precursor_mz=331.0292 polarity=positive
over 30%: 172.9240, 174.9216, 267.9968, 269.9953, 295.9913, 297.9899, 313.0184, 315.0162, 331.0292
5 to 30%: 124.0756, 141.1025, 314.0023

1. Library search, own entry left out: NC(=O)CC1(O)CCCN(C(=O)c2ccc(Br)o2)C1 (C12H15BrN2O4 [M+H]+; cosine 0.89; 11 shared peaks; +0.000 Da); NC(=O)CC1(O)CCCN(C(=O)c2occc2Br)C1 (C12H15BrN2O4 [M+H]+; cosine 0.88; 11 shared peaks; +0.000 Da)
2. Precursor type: [M+H]+
3. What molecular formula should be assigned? C12H15BrN2O4
4. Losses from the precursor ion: H2O (water) to 313.0184
5. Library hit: 2-[1-(2-bromofuran-3-carbonyl)-3-hydroxypiperidin-3-yl]acetamide
6. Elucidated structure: NC(=O)CC1(O)CCCN(C(=O)c2ccoc2Br)C1
7. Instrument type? Bruker timsTOF Pro 2
8. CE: 20 eV
9. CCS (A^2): 158.1
